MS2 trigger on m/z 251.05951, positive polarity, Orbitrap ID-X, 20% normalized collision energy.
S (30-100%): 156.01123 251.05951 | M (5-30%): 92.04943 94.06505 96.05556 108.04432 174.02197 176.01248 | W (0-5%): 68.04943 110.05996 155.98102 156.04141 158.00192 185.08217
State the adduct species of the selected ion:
[M+H]+
Monoisotopic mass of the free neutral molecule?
250.0524
What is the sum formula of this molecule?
C10H10N4O2S
Give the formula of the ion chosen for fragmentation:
C10H11N4O2S+
Compound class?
Benzenoids > Benzene and substituted derivatives > Benzenesulfonamides
Which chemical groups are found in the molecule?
aniline nitrogen; sulfonamide; benzene ring; pyrimidine
Which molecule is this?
sulfadiazine
Annotation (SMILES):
Nc1ccc(S(=O)(=O)Nc2ncccn2)cc1
